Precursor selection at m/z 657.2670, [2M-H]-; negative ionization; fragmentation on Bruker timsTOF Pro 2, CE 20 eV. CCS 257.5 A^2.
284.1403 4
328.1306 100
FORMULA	C17H19N3O4
PRECURSOR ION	C34H37N6O8-
FRAGMENTS	328.1306 C17H18N3O4-, 284.1403 C16H18N3O2-
GROUPS	carboxylic acid; amide; benzene ring; morpholine; pyrazole
SMILES	Cc1cnn(-c2ccc(C(=O)N3CCOCC3CC(=O)O)cc2)c1
